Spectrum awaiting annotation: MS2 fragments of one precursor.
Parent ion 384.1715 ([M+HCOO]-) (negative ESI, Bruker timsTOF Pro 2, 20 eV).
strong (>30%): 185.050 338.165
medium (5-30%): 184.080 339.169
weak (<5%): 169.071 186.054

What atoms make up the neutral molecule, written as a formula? C15H25N5O2S
Write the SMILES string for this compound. CC(Sc1nnnn1C1CCOCC1)C(=O)NC1CCCCC1
